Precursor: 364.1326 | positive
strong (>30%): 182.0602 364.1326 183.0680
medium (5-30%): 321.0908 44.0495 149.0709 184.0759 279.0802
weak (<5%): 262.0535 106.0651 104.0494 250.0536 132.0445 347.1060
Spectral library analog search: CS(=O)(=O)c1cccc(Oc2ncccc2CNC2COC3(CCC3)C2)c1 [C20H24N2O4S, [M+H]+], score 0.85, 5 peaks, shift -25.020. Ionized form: [M+H]+. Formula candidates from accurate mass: C17H21N3O4S (+0.1 ppm), C14H25ClF3NO2S (+1.8 ppm), C14H19F2N3O6 (+3.1 ppm), C11H24Cl2FN5O3 (+3.6 ppm); 51 CHNOPSFCl formulas within 5 ppm. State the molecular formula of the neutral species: C17H21N3O4S. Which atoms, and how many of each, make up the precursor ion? C17H22N3O4S+. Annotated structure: CC(N)CC(=O)NCc1cccnc1Oc1cccc(S(C)(=O)=O)c1. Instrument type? Orbitrap ID-X. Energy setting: NCE 15/20/30/60 merged.
